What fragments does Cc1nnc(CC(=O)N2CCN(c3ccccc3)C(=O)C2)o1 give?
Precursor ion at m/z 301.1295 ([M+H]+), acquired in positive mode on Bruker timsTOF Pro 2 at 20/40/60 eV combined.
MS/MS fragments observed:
Large (above 30% of base peak) | 242.0928
Medium (5-30%) | 177.1025	120.0812	214.0977	125.0348	106.0657	259.1193	200.0815	301.1292	118.0650	168.0769	229.0975	149.1074	147.0919	109.0401	77.0386
